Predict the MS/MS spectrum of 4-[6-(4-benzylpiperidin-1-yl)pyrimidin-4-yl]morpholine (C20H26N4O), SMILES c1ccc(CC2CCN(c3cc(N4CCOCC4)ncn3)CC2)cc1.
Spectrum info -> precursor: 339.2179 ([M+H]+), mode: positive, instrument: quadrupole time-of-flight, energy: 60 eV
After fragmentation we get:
#m/z	INTENSITY	annotation
295.193	8	C18H23N4+
247.156	15	C13H19N4O+
233.141	14	C12H17N4O+
219.125	29	C11H15N4O+
207.125	32	C10H15N4O+
205.109	10	C10H13N4O+
203.130	18	C11H15N4+
193.109	100	C9H13N4O+
192.114	11	C10H14N3O+
189.115	12	C10H13N4+
175.099	19	C9H11N4+
165.090	19	C8H11N3O+
163.099	26	C8H11N4+
161.086	13
149.084	38	C7H9N4+
121.064	10
91.055	30	C7H7+
CCS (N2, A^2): 191.8
